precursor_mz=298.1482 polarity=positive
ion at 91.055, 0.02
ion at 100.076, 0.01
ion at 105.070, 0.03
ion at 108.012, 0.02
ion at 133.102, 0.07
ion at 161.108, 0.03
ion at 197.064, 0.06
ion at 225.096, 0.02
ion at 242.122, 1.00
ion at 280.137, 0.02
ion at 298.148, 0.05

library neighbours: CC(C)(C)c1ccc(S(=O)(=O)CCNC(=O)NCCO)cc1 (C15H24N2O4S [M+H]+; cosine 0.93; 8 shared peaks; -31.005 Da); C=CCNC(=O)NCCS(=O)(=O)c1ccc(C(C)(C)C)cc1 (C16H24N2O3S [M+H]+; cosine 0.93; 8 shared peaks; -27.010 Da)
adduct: [M+H]+
neutral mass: 297.1399
formula: C15H23NO3S
precursor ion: C15H24NO3S+
smiles: CCC(=O)NCCS(=O)(=O)c1ccc(C(C)(C)C)cc1
name: N-[2-(4-tert-butylbenzenesulfonyl)ethyl]propanamide
instrument: Bruker timsTOF Pro 2
collision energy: stepped 20/40/60 eV
